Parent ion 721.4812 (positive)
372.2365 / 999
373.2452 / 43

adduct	[2M+Na]+
formula	C18H31N5O2
precursor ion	C36H62N10NaO4+
instrument	Bruker timsTOF Pro 2
collision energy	40 eV
